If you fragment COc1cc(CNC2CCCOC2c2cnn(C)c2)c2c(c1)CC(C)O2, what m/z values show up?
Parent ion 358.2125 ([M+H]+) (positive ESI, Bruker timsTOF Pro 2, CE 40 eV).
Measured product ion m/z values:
m/z 91.0542, 7% / 117.0700, 8% / 119.0858, 19% / 121.0650, 7% / 134.0729, 6% / 144.0574, 3% / 149.0965, 55% / 159.0808, 5% / 162.0681, 8% / 177.0915, 100%.
Collision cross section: 186.6
